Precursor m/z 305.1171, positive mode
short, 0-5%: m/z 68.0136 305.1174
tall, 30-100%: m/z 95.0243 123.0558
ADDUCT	[M+H]+
NEUTRAL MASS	304.1091
FORMULA	C15H17ClN4O
PRECURSOR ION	C15H18ClN4O+
SMILES	CCn1cc(C(=O)Nc2cc(Cl)ccc2NC2CC2)cn1
NAME	N-[5-chloro-2-(cyclopropylamino)phenyl]-1-ethyl-1H-pyrazole-4-carboxamide
INSTRUMENT	Bruker timsTOF Pro 2
COLLISION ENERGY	stepped 20/40/60 eV
CCS	173.7
